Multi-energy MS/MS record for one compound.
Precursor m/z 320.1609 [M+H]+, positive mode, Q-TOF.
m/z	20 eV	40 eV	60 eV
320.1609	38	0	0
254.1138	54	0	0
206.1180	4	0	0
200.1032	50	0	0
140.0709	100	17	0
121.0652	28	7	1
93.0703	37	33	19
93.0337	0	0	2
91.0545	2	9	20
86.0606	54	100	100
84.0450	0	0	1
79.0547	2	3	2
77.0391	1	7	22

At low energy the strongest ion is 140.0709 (C7H10NO2+), but at high energy 86.0606 (C4H8NO+) outgrows it.
Based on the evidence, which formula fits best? C16H21N3O4
Structure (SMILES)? COCc1nc(C2COCCN2C(=O)C2CC3C=CC2C3)no1
Name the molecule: 4-{bicyclo[2.2.1]hept-5-ene-2-carbonyl}-3-[5-(methoxymethyl)-1,2,4-oxadiazol-3-yl]morpholine
